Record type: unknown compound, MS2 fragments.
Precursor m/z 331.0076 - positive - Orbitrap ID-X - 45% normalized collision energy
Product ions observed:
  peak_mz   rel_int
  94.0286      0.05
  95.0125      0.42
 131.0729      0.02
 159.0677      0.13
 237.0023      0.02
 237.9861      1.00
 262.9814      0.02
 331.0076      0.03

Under [M+H]+, neutral M equals 331.0076 - 1.0073 = 330.0003 Da.
The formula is C15H11BrN2O2 (-0.2 ppm, RDBE 11).
Taking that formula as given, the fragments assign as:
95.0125 C5H3O2+, loss of C10H9BrN2
94.0286 C5H4NO+, loss of C10H8BrNO
Substructure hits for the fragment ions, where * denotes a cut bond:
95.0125 *C(=O)c1ccco1
Best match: Cc1cc(NC(=O)c2ccco2)c2cc(Br)ccc2n1 [C15H11BrN2O2]
